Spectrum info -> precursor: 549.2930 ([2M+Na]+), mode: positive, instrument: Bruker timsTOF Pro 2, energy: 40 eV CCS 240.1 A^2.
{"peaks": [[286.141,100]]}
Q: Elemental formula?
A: C15H21NO3
